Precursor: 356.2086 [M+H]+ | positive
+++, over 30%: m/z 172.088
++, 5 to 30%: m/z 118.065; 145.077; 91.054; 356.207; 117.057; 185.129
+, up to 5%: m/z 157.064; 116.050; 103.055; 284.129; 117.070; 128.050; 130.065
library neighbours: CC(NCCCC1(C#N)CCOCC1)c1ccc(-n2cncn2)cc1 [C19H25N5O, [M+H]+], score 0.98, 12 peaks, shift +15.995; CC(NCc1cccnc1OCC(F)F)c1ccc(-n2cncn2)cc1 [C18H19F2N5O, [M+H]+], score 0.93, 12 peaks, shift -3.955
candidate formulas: C10H27FN9O2P (+1.1 ppm), C19H25N5O2 (+1.4 ppm), C16H26FN5O3 (-1.8 ppm), C18H30ClN3O2 (-3.7 ppm); 34 CHNOPSFCl formulas within 10 ppm
formula: C19H25N5O2
fragments: 172.088 C10H10N3+, 145.077 C9H9N2+, 118.065 C8H8N+, 117.057 C8H7N+, 91.054 C7H7+
diagnostic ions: 91.054 = benzyl/tropylium
groups: alcohol, secondary amine, nitrile, benzene ring
smiles: CC(NCC(O)CC1(C#N)CCOCC1)c1ccc(-n2cncn2)cc1
instrument: Bruker timsTOF Pro 2
collision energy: 20/40/60 eV combined
ccs: 193.6
